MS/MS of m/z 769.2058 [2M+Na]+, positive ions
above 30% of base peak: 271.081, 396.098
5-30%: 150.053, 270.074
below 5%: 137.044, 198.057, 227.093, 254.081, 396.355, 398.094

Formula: C20H20ClNO4
Fragments: 150.053 C6H9NNaO2+
Smiles: O=C(O)C1CCN(C(=O)c2ccccc2OCc2ccc(Cl)cc2)CC1
Instrument: Bruker timsTOF Pro 2
Collision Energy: 60 eV
Ccs: 251.4
